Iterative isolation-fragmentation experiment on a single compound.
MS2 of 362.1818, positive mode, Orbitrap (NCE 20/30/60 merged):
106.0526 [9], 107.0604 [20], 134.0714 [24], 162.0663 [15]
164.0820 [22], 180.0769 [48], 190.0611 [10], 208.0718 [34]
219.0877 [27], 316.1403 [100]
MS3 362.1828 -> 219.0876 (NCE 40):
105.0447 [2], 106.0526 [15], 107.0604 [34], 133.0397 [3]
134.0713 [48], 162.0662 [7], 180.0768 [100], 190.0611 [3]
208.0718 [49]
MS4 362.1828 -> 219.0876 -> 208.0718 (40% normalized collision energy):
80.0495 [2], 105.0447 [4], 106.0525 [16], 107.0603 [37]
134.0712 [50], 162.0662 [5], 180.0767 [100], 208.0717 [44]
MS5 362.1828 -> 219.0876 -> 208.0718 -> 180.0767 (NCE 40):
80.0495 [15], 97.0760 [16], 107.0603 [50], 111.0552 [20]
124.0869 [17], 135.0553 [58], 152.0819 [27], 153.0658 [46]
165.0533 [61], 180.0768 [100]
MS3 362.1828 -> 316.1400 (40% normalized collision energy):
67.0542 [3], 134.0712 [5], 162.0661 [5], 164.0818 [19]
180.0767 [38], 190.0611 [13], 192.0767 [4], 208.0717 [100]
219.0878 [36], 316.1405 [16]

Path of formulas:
C17H24N5O4+ -(C7H13NO2)-> C10H11N4O2+
C17H24N5O4+ -(C2H6O)-> C15H18N5O3+
Q: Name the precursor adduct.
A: [M+H]+
Q: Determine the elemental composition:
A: C17H23N5O4
Q: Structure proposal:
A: CCOC(=O)NC1CCN(C(=O)c2cc(C)nc3c2c(=O)[nH]n3C)CC1
